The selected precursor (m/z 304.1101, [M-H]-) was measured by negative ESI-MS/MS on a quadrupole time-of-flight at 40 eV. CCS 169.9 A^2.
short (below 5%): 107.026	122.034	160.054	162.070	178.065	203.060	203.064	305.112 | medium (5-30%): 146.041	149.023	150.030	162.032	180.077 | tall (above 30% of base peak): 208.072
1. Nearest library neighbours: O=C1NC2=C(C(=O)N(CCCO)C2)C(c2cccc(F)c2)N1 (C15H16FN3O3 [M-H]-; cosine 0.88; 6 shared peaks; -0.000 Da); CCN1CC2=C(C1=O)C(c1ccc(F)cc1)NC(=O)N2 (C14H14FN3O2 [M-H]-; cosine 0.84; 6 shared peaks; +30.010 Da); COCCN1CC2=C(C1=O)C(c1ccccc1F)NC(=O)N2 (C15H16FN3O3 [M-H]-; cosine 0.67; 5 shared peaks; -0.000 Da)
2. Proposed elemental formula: C15H16FN3O3
3. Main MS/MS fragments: 208.072 C9H10N3O3-; 180.077 C8H10N3O2-; 150.030 C6H4N3O2-
4. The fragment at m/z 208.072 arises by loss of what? C6H5F
5. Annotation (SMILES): OCCCN1CC2=C(C1=O)C(c1ccc(F)cc1)NC(=O)N2
